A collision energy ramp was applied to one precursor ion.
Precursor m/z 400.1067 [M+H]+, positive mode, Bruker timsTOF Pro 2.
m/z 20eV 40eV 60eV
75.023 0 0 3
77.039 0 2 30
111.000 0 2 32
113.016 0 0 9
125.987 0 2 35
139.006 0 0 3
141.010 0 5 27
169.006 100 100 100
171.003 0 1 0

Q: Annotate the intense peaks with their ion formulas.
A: 169.006 C8H6ClO2+; 141.010 C7H6ClO+; 111.000 C6H4Cl+; 77.039 C6H5+
Q: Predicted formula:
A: C20H18ClN3O4
Q: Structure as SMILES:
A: COc1ccc(C(=O)N2CCOCC2c2nc(-c3ccccc3)no2)cc1Cl
